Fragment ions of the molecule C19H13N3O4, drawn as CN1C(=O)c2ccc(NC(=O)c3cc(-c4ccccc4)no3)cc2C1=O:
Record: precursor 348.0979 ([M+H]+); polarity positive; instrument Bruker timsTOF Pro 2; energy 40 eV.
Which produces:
>30%	116.0501 [C8H6N+] / 144.0450 [C9H6NO+] / 203.0458 [C10H7N2O3+]
5-30%	74.0170 [C6H2+] / 77.0401 [C6H5+] / 91.0552 / 103.0531 / 118.0290 [C7H4NO+] / 146.0619 [C9H8NO+] / 160.0392 [C9H6NO2+] / 174.0191 [C9H4NO3+] / 175.0528 / 177.0662 [C9H9N2O2+] / 187.0483 / 189.0673 [C10H9N2O2+]
